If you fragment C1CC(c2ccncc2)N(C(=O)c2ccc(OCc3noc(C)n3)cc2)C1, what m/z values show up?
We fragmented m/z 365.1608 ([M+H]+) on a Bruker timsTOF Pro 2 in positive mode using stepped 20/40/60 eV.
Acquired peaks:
97.041:36[C4H5N2O+] 121.029:67[C7H5O2+] 130.066:26[C9H8N+] 147.093:78[C9H11N2+] 217.062:639[C11H9N2O3+] 365.163:999[C20H21N4O3+]
Ion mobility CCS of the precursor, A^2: 195.6
